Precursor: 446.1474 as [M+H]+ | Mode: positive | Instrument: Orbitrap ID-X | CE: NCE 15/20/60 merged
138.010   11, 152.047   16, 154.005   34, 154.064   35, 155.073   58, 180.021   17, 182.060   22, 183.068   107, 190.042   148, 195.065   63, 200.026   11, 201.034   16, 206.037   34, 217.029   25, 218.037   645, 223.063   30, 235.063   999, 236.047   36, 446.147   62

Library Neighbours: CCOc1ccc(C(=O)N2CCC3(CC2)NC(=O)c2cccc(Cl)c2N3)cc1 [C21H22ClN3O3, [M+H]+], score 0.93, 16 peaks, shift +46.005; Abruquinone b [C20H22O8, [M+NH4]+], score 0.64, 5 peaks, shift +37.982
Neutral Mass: 445.1404
Formula: C22H24ClN3O5
Precursor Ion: C22H25ClN3O5+
Groups: amide, lactam, methoxy, aniline nitrogen, benzene ring, piperidine, aryl chloride
Smiles: COc1cc(C(=O)N2CCC3(CC2)NC(=O)c2ccc(Cl)cc2N3)cc(OC)c1OC
Name: 7'-CHLORO-1-(3,4,5-TRIMETHOXYBENZOYL)-3',4'-DIHYDRO-1'H-SPIRO[PIPERIDINE-4,2'-QUINAZOLIN]-4'-ONE
